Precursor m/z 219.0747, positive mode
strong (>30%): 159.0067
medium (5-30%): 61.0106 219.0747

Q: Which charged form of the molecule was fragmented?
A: [M+Na]+
Q: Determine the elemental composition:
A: C9H12N2O3
Q: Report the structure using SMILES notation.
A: Cn1nc(C(=O)O)cc1C1CCCO1
Q: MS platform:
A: Orbitrap ID-X
Q: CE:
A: NCE 30
